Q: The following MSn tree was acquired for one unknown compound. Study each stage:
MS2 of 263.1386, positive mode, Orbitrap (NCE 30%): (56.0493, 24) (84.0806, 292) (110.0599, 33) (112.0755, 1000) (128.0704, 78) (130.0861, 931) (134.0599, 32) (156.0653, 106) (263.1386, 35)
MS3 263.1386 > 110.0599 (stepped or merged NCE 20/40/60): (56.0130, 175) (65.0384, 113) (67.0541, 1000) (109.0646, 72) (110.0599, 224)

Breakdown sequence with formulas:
C14H19N2O3+ -(C8H11NO2)-> C6H8NO+
ADDUCT	[M+H]+
FORMULA	C14H18N2O3
SMILES	Cc1cccc(NC(=O)N2CCC(C(=O)O)CC2)c1
